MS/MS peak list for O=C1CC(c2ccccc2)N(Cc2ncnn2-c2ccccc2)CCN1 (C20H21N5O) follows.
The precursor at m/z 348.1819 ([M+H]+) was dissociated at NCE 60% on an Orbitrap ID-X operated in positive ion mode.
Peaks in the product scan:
131.0492 100 C9H7O+
146.0714 50 C8H8N3+
103.0543 41 C8H7+
174.0915 37 C11H12NO+
158.0714 13 C9H8N3+
56.0496 10 C3H6N+
99.0554 10 C4H7N2O+
161.1075 5 C10H13N2+
130.0653 4 C9H8N+
132.0809 3 C9H10N+
105.0699 3 C8H9+
91.0543 2 C7H7+
